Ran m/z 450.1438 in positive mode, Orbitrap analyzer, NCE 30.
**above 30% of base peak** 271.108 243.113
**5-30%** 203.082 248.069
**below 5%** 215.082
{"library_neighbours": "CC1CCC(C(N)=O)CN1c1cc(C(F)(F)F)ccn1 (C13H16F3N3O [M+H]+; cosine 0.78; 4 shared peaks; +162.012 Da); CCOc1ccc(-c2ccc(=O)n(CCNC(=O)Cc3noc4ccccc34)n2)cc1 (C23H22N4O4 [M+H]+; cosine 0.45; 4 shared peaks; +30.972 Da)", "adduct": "[M+H]+", "formula": "C22H19F4N3O3", "smiles": "COc1ccc(-c2ccc(=O)n(CCCC(=O)Nc3ccc(F)c(C(F)(F)F)c3)n2)cc1"}
